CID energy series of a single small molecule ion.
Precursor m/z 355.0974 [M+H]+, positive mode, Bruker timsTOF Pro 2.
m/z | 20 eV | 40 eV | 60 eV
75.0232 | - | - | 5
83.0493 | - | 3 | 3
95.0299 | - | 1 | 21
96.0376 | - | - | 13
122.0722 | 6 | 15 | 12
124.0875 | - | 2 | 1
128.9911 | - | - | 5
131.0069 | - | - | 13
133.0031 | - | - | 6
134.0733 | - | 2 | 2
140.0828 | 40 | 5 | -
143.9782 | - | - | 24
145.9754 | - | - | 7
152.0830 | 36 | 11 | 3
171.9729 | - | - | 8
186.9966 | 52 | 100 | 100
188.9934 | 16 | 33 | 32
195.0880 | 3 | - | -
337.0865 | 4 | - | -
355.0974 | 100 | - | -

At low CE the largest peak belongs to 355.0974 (C15H17ClFN4O3+); by high CE, 186.9966 (C8H5ClFO2+) is largest.
fragments	186.9966 C8H5ClFO2+; 131.0069 C6H5ClF+; 96.0376 C6H5F+; 95.0299 C6H4F+
formula	C15H16ClFN4O3
smiles	COc1cc(F)c(C(=O)NCC2CCOC2c2ncn[nH]2)c(Cl)c1
name	2-chloro-6-fluoro-4-methoxy-N-{[(2S,3S)-2-(1H-1,2,4-triazol-5-yl)oxolan-3-yl]methyl}benzamide
